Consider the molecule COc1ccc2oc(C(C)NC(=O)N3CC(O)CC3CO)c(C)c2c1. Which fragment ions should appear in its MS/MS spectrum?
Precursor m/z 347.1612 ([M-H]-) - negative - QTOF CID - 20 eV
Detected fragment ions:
intense (30-100%): 116.0717 [C5H10NO2-], 230.0822 [C13H12NO3-], 347.1618 [C18H23N2O5-] | moderate (5-30%): 98.0610 [C5H8NO-], 114.0563 [C5H8NO2-], 215.0584 [C12H9NO3-]
